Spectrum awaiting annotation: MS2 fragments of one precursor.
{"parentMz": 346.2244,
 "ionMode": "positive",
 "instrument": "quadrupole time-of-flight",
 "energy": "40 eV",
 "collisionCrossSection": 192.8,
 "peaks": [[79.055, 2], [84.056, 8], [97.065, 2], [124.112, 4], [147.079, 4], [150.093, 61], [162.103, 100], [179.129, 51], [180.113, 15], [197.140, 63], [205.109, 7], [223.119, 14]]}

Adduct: [M+H]+
Formula: C18H27N5O2
Smiles: CC(C)Cc1c[nH]c(C(=O)NCC2CC(c3nncn3C)CC2O)c1
